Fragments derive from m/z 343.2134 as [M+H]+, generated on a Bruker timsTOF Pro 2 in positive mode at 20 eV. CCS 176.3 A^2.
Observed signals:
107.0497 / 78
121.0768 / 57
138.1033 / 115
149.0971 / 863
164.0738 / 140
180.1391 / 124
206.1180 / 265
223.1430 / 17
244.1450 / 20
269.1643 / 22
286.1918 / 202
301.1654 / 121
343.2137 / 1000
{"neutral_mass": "342.2056", "formula": "C19H26N4O2", "rdbe": "9", "groups": "urea; benzene ring; pyrazole", "smiles": "CC(C)Oc1cccc(CN(C)C(=O)NC2CCc3[nH]ncc3C2)c1"}
